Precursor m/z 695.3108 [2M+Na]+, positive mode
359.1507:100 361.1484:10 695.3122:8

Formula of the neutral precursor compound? C18H25ClN2O2. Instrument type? Bruker timsTOF Pro 2. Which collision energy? 20 eV. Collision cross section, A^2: 256.8.
